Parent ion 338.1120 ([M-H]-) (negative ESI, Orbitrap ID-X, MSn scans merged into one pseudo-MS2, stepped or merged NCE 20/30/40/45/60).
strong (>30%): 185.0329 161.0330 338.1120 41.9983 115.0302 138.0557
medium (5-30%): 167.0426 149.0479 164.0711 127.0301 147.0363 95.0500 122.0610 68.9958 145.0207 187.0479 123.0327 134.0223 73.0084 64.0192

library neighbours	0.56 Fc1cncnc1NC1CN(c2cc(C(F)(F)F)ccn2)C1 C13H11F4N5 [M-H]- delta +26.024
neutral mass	339.1195
formula	C16H16F3N3O2
groups	amide, pyridine, furan, trifluoromethyl
smiles	Cc1cc(C(=O)NC2CN(c3cc(C(F)(F)F)ccn3)C2)c(C)o1
